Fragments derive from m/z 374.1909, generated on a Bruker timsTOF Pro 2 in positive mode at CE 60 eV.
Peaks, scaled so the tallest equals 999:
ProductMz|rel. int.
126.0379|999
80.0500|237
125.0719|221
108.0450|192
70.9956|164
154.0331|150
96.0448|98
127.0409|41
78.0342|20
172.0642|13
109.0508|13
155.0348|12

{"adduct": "[M+H]+", "candidate_formulas": "C28H23N (+1.5 ppm), C20H27N3O2S (+3.3 ppm), C17H25F2N3O4 (+6.2 ppm), C17H23N7O3 (-7.0 ppm); 67 CHNOPSFCl formulas within 10 ppm", "formula": "C20H27N3O2S", "smiles": "CCc1nc(CC(=O)NCc2ccnc(OC3CCC(C)CC3)c2)cs1"}
